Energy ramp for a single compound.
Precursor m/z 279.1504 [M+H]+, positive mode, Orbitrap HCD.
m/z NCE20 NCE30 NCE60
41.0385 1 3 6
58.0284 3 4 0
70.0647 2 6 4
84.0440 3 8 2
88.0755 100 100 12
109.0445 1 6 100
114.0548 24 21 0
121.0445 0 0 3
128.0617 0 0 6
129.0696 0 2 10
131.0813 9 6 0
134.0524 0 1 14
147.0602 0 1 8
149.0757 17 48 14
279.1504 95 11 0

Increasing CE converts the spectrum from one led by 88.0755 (C4H10NO+) to one led by 109.0445 (C7H6F+).
Which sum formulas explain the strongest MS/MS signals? 149.0757 C10H10F+; 134.0524 C9H7F+; 129.0696 C10H9+; 114.0548 C5H8NO2+; 109.0445 C7H6F+; 88.0755 C4H10NO+
Which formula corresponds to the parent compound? C15H19FN2O2
Predicted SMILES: c1(C2CC(NC(=O)N3CC(CO)C3)C2)ccccc1F
